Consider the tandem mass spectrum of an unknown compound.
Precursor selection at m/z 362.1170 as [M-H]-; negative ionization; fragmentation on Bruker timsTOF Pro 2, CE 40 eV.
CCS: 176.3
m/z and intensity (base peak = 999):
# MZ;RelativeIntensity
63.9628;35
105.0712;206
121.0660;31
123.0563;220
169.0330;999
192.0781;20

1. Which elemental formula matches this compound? C17H21N3O4S
2. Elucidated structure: Cc1ccc(NC(=O)CN(C)S(=O)(=O)c2ccc(C)c(C)c2)c(O)n1
